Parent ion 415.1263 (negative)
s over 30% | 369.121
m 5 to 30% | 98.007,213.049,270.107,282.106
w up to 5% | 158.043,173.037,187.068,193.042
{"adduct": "[M+HCOO]-", "candidate_formulas": "C16H20F2N4O2S (+1.6 ppm), C10H22F4N4O4S (-4.6 ppm), C14H24ClFN2O6 (-7.0 ppm), C21H20F2N2S (-9.3 ppm); 113 CHNOPSFCl formulas within 10 ppm", "formula": "C16H20F2N4O2S", "fragments": "369.121 C16H19F2N4O2S-; 98.007 C4H4NS-", "neutral_losses": "CH2O2 (formic acid from the adduct) to 369.121", "smiles": "CCC(NC(=O)NCc1ccnc(OCC(F)F)c1)c1nc(C)cs1", "name": "1-{[2-(2,2-difluoroethoxy)pyridin-4-yl]methyl}-3-[1-(4-methyl-1,3-thiazol-2-yl)propyl]urea", "instrument": "Bruker timsTOF Pro 2", "collision_energy": "20/40/60 eV combined", "ccs": "203.2"}
